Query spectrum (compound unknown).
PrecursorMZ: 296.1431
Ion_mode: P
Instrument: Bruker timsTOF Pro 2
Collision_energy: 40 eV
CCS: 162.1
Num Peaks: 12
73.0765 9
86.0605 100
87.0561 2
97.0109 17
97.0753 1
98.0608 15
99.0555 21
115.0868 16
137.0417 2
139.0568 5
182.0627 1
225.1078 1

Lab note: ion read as [M+H]+, so M = 296.1431 - 1.0073 = 295.1358 Da.
Elemental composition C14H21N3O2S (+1.3 ppm, RDBE 6), picked from 23 formulas within 10 ppm.
Observed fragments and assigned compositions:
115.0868 C5H11N2O+, loss of C9H11NOS
99.0555 C4H7N2O+, loss of C10H15NOS
98.0608 C5H8NO+, loss of C9H14N2OS
97.0109 C5H5S+, loss of C9H17N3O2
86.0605 C4H8NO+, loss of C10H14N2OS
Interpreted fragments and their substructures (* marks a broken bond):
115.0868 *N1CCNC(=O)CC1
97.0109 *Cc1cccs1
Matched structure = N-[2-methyl-3-(thiophen-2-yl)propyl]-5-oxo-1,4-diazepane-1-carboxamide, C14H21N3O2S, CC(CNC(=O)N1CCNC(=O)CC1)Cc1cccs1
